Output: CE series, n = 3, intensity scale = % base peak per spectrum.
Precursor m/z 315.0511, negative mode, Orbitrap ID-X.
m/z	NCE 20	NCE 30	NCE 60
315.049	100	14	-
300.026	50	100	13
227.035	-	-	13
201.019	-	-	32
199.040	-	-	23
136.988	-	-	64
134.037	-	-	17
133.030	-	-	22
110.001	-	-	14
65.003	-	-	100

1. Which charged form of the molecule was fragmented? [M-H]-
2. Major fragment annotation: 134.037 C8H6O2-; 133.030 C8H5O2-
3. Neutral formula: C16H12O7
4. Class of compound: Phenylpropanoids and polyketides > Flavonoids > O-methylated flavonoids
5. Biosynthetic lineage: Shikimates and Phenylpropanoids > Flavonoids > Flavones
6. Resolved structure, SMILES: COc1c(O)cc2oc(-c3ccc(O)c(O)c3)cc(=O)c2c1O
7. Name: 6-Methoxyluteolin
8. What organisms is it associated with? Salvia rosmarinus, Aloysia citrodora, Tanacetum parthenium, Phyla nodiflora and 88 more
